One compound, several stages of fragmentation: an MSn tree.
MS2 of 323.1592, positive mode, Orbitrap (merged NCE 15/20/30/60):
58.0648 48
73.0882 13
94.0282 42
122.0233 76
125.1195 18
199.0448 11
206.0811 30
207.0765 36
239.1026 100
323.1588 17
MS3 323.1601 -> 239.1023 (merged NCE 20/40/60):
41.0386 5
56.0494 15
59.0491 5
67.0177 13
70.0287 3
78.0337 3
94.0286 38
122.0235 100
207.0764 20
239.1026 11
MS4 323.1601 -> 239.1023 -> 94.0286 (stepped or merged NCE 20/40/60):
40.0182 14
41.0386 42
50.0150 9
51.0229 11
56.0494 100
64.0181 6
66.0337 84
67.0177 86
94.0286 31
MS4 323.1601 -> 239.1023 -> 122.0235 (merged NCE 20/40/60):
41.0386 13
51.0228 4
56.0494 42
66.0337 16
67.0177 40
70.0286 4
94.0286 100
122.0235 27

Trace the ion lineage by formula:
C16H23N2O5+ -(C5H8O)-> C11H15N2O4+ -(C6H11NO3)-> C5H4NO+
C16H23N2O5+ -(C5H8O)-> C11H15N2O4+ -(C5H11NO2)-> C6H4NO2+
Anyone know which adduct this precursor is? [M+H]+. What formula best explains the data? C16H22N2O5. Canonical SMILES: COC(=O)CCCNC(=O)c1ccnc(OC2CCOCC2)c1.
